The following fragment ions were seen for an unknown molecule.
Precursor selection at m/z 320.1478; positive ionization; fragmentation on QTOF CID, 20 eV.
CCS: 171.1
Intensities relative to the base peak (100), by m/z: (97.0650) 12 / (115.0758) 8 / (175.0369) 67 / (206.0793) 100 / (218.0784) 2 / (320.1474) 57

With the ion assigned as [M+H]+, the free molecule has mass 320.1478 - 1.0073 = 319.1405.
Taking C15H20F3NO3 from the 36 candidates at 10 ppm (+3.1 ppm error, RDBE 5).
Going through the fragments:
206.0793 C9H11F3NO+, loss of C6H10O2
175.0369 C8H6F3O+, loss of C7H15NO2
115.0758 C6H11O2+, loss of C9H10F3NO
97.0650 C6H9O+, loss of C9H12F3NO2
Each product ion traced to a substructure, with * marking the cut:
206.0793 *N(C)Cc1ccc(OC(F)(F)F)cc1
175.0369 *Cc1ccc(OC(F)(F)F)cc1
115.0758 *C1(CO)CCOCC1
97.0650 *CC1(*)CCOCC1
Output: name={4-[methyl({[4-(trifluoromethoxy)phenyl]methyl})amino]oxan-4-yl}methanol; formula=C15H20F3NO3; smiles=CN(Cc1ccc(OC(F)(F)F)cc1)C1(CO)CCOCC1
